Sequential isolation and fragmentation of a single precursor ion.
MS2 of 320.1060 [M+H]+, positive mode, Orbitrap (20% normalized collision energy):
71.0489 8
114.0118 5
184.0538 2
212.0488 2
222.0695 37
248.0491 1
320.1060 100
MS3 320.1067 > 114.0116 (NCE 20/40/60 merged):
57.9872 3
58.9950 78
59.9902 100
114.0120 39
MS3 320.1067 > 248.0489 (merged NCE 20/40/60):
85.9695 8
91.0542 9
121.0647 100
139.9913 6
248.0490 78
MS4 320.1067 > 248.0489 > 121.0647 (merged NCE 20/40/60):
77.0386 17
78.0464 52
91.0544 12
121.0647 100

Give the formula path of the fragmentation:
C15H18N3O3S+ -(C12H14O3)-> C3H4N3S+
C15H18N3O3S+ -(C4H8O)-> C11H10N3O2S+ -(C3HN3OS)-> C8H9O+
formula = C15H17N3O3S
name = N-[5-(4-methoxybenzyl)-1,3,4-thiadiazol-2-yl]tetrahydro-2-furancarboxamide
smiles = COc1ccc(Cc2nnc(NC(=O)C3CCCO3)s2)cc1
